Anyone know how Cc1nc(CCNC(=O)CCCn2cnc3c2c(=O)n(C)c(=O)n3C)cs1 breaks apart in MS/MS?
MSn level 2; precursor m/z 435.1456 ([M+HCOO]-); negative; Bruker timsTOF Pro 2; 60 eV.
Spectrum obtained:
108.0193	5
122.0362	10
164.0332	14
164.0367	16
179.0570	100	C7H7N4O2-
Ion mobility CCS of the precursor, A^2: 203.4
